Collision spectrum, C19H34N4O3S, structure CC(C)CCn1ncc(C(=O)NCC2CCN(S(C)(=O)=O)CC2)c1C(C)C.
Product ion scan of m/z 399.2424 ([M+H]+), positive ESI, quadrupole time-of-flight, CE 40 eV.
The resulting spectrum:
137.071 31
181.170 7
207.150 100
